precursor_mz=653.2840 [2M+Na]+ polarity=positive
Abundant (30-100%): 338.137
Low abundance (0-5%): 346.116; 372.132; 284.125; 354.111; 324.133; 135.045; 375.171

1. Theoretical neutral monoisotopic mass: 315.1471
2. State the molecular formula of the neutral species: C18H21NO4
3. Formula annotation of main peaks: 338.137 C18H21NNaO4+
4. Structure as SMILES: COc1cccc(C(=O)NC(c2ccccc2)C(OC)OC)c1
5. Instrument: Bruker timsTOF Pro 2
6. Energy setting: stepped 20/40/60 eV
7. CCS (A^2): 260.8
